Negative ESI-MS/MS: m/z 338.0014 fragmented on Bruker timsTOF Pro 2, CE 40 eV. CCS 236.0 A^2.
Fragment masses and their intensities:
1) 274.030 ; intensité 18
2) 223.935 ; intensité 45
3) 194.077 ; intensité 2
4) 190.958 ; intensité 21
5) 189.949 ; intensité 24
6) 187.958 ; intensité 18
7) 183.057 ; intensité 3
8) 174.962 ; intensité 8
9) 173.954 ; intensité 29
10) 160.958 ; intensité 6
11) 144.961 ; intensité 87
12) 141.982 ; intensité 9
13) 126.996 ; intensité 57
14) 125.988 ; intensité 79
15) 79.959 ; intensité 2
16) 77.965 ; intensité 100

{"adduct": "[M-H]-", "formula": "C12H15Cl2NO4S", "groups": "carboxylic acid, sulfonamide, benzene ring, aryl chloride", "smiles": "CC(C)CC(NS(=O)(=O)c1c(Cl)cccc1Cl)C(=O)O"}
